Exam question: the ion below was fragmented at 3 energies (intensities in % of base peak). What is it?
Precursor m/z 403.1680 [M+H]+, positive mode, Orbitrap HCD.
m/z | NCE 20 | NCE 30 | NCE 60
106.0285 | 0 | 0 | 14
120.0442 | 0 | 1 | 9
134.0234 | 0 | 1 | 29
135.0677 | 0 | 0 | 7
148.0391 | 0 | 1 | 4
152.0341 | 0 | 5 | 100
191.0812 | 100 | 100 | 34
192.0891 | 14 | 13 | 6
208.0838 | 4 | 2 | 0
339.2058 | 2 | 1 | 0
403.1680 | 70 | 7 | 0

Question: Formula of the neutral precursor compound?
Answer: C21H26N2O4S
Question: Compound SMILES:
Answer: c1(C)c(C)c(C)c(C)c(S(=O)(=O)Nc2ccc3c(c2)C(=O)N(C)CCO3)c1C
